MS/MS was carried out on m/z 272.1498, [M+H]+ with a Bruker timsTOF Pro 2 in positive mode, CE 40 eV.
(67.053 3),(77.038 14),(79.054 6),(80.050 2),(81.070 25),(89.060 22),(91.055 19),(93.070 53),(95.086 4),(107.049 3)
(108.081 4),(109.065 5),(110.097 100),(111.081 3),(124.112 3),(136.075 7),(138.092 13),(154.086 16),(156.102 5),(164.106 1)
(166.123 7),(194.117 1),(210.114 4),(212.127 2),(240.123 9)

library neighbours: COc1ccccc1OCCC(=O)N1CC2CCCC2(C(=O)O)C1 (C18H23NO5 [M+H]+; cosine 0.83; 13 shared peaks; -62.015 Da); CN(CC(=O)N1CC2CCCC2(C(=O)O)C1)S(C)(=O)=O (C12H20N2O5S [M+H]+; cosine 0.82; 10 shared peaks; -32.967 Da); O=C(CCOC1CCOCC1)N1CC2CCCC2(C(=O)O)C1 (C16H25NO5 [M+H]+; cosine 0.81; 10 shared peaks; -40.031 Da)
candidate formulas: C9H17F4N5 (+1.9 ppm), C13H21NO5 (+2.0 ppm), C11H23F2NO2S (+2.8 ppm), C6H19ClFN9 (-4.0 ppm); 13 CHNOPSFCl formulas within 10 ppm
formula: C13H21NO5
precursor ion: C13H22NO5+
fragments: 110.097 C7H12N+; 93.070 C7H9+; 81.070 C6H9+
rdbe: 4
smiles: C12CCCC1(C(=O)O)CN(C(=O)C(COC)OC)C2
name: rac-(3aR,6aR)-2-(2,3-dimethoxypropanoyl)-octahydrocyclopenta[c]pyrrole-3a-carboxylic acid
